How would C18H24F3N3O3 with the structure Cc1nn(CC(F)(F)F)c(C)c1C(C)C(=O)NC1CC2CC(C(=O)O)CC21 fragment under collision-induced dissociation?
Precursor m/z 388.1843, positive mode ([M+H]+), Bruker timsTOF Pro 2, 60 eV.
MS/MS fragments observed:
77.038 17
91.054 17
93.070 12
96.081 3
122.084 4
123.092 2
124.037 4
135.092 7
150.053 14
165.080 6
185.089 6
205.095 100
